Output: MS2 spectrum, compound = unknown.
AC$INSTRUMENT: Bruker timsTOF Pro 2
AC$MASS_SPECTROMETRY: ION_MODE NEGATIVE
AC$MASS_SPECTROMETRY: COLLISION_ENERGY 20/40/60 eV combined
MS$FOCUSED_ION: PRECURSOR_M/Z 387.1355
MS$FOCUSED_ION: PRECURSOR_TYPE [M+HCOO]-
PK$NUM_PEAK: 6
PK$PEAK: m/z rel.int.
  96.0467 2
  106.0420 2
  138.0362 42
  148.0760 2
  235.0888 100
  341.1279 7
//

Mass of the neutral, [M+HCOO]- basis: 387.1355 - 44.9982 = 342.1373 Da
Only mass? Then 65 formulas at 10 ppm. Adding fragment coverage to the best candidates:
C15H18N8S -0.6 ppm, 100%
C22H18N2O2 +1.4 ppm, 100%
C19H19FN2O3 -2.0 ppm, 100%
Spectrum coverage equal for C19H19FN2O3 and C15H18N8S. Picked C19H19FN2O3, -2.0 ppm, RDBE 11.
How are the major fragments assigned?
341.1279 C19H18FN2O3-, loss of formic acid from the adduct (CH2O2)
235.0888 C12H12FN2O2-, loss of C8H8O3
138.0362 C7H5FNO-, loss of C13H15NO4
The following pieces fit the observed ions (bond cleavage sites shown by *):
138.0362 *NC(=O)c1cccc(F)c1
Structure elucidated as O=C(NCCC(=O)N1CCOc2ccccc2C1)c1cccc(F)c1; its formula is C19H19FN2O3.
